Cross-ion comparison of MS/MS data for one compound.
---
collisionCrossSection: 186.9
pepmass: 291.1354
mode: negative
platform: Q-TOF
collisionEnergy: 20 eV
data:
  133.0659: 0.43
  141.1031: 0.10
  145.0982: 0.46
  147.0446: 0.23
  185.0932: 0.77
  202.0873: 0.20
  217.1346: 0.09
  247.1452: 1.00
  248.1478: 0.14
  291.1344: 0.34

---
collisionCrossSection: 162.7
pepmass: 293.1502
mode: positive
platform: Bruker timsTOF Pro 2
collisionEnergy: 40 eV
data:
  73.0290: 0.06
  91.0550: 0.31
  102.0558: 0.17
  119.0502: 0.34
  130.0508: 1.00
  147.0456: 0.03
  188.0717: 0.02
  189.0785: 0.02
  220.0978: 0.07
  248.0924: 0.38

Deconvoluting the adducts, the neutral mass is 292.1427 from 291.1354 as [M-H]-; 292.1429 from 293.1502 as [M+H]+.
FORMULA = C15H20N2O4
FRAGMENTS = from the [M+H]+ precursor, 248.0924 C13H14NO4+, 130.0508 C5H8NO3+, 119.0502 C8H7O+, 102.0558 C4H8NO2+, 91.0550 C7H7+
SMILES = CN(C)CCN(CC(=O)O)C(=O)C1Cc2ccccc2O1
